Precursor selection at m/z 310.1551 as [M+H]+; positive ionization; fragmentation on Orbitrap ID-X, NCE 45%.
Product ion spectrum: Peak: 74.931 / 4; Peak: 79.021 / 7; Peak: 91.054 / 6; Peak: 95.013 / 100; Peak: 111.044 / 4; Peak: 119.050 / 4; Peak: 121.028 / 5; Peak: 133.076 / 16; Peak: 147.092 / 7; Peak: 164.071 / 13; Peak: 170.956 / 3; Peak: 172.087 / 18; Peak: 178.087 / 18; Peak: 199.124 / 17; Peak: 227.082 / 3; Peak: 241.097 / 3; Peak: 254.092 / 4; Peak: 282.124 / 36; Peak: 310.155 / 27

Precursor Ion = C18H20N3O2+
Fragments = 282.124 C16H16N3O2+, 172.087 C10H10N3+, 164.071 C9H10NO2+, 147.092 C9H11N2+, 133.076 C8H9N2+, 121.028 C7H5O2+, 119.050 C8H7O+, 91.054 C7H7+
Neutral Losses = C2H4 (ethylene) to 282.124
Formula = C18H19N3O2
Groups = phenol, benzene ring, imidazole
Smiles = C(=Nc1nc2ccccc2n1CC)c1ccc(OCC)cc1O
